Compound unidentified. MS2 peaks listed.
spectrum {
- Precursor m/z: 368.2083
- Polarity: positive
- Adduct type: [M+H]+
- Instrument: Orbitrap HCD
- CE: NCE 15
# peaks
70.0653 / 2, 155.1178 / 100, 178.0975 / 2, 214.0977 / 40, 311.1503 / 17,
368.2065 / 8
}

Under [M+H]+, neutral M equals 368.2083 - 1.0073 = 367.2010 Da.
Mass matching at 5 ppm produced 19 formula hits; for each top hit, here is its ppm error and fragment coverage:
C11H27FN9O2P +0.2 ppm, 99%
C12H27ClFN9O -0.2 ppm, 99%
C20H25N5O2 +0.5 ppm, 100%
Rather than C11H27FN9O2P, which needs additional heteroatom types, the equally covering C20H25N5O2 is selected (+0.5 ppm, RDBE 11).
Key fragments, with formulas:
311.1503 C17H19N4O2+, loss of C3H7N
214.0977 C12H12N3O+, loss of C8H14N2O
155.1178 C8H15N2O+, loss of C12H11N3O
Correct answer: Cc1ccc(-n2nc(NC(=O)N3CCCC3C(=O)NC3CC3)cc2C)cc1 with formula C20H25N5O2
